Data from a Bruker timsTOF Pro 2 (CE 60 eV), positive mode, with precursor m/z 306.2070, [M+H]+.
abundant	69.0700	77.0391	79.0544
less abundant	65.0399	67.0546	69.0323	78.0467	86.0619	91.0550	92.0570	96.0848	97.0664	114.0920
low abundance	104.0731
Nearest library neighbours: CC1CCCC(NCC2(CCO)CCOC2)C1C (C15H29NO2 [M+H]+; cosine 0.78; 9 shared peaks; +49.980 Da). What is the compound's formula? C18H27NO3. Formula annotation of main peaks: 114.0920 C6H12NO+, 86.0619 C4H8NO+, 79.0544 C6H7+, 77.0391 C6H5+, 69.0700 C5H9+. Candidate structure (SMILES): C#CCC1(COC(=O)CC(C)NC(=O)C2CCCC2)CCC1. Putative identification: [1-(prop-2-yn-1-yl)cyclobutyl]methyl 3-(cyclopentylformamido)butanoate.
